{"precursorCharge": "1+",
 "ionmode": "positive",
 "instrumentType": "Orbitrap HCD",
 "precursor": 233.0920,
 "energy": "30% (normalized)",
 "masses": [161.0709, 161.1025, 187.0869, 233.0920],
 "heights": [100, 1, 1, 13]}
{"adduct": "[M+H]+", "neutral_mass": "232.0848", "candidate_formulas": "C12H12N2O3 (-0.3 ppm), C10H14F2N2S (+0.6 ppm), C7H15F3N2OS (-4.3 ppm); 7 CHNOPSFCl formulas within 5 ppm", "formula": "C12H12N2O3", "fragments": "161.0709 C9H9N2O+", "rdbe": "8", "smiles": "Cc1nc2ccccc2c(=O)n1C(C)C(=O)O"}
